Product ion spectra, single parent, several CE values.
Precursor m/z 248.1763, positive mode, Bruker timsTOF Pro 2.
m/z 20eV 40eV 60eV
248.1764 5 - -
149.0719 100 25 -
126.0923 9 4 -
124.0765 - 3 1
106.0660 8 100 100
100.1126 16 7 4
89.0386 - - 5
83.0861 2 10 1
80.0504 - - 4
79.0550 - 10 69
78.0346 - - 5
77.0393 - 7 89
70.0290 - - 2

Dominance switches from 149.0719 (C8H9N2O+) to 106.0660 (C7H8N+) across the collision energy range.
adduct: [M+H]+
fragments: 149.0719 C8H9N2O+, 106.0660 C7H8N+, 100.1126 C6H14N+, 83.0861 C6H11+, 79.0550 C6H7+, 77.0393 C6H5+
formula: C14H21N3O
smiles: C1CC(C)N(C(=O)NCc2cccc(C)n2)C1C
name: 2,5-dimethyl-N-[(6-methylpyridin-2-yl)methyl]pyrrolidine-1-carboxamide
